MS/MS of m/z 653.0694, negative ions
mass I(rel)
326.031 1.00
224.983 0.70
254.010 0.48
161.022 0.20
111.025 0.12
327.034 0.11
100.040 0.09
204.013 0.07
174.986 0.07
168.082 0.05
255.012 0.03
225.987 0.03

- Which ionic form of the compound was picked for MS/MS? [2M-H]-
- Provide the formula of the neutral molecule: C11H12F3NO5S
- Which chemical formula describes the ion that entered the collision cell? C22H23F6N2O10S2-
- Fragment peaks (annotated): 111.025 C6H4FO-; 100.040 C4H6NO2-
- SMILES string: CC(C(=O)O)N(C)S(=O)(=O)c1cc(F)ccc1OC(F)F
- Instrument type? Bruker timsTOF Pro 2
- CE: 40 eV
- Collision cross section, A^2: 228.6
